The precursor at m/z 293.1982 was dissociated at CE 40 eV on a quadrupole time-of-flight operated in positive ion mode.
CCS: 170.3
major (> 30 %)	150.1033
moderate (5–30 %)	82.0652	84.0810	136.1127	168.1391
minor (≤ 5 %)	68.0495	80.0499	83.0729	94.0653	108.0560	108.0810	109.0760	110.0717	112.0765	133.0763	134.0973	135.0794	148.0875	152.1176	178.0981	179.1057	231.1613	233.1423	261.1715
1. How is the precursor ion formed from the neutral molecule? [M+H]+
2. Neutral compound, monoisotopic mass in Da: 292.1899
3. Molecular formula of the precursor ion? C15H25N4O2+
4. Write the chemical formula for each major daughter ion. 168.1391 C10H18NO+; 150.1033 C8H12N3+; 136.1127 C9H14N+; 84.0810 C5H10N+; 82.0652 C5H8N+
5. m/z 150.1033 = C8H12N3+
6. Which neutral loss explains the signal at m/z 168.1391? C5H7N3O
7. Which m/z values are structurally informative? 84.0810 = tetrahydropyridinium (piperidine type)
8. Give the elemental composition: C15H24N4O2
9. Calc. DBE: 6
10. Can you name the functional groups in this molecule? lactam, methoxy, tertiary amine, piperidine, pyrazole
11. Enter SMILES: COC1CCCN(C2CCCN(c3cnn(C)c3)C2=O)C1
12. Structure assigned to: 3-methoxy-1'-(1-methyl-1H-pyrazol-4-yl)-[1,3'-bipiperidin]-2'-one
